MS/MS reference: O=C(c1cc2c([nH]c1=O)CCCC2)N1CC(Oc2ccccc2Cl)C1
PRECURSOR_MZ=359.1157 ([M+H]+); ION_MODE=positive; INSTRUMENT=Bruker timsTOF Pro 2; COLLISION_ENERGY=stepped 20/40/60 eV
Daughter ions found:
Tall: m/z 176.071 [C10H10NO2+]
Medium: m/z 359.116 [C19H20ClN2O3+]; 120.081 [C8H10N+]; 93.070 [C7H9+]
Short: m/z 148.076 [C9H10NO+]; 106.030 [C6H4NO+]; 103.055 [C8H7+]; 91.055 [C7H7+]
Ion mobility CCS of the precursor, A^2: 187.0
